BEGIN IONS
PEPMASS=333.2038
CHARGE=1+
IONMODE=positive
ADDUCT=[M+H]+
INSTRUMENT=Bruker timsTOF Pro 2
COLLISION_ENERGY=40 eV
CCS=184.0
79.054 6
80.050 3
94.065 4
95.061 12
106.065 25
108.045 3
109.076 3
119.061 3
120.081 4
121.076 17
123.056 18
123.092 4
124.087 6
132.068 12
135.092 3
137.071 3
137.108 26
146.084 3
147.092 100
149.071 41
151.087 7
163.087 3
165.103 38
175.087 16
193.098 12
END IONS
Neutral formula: C16H24N6O2
Functional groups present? amide, pyrazole
Compound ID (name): N-[1-(5-ethyl-1H-1,2,4-triazol-3-yl)ethyl]-1-methyl-3-(oxan-4-yl)-1H-pyrazole-4-carboxamide
Structure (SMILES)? O=C(NC(C)c1n[nH]c(CC)n1)c1cn(C)nc1C1CCOCC1
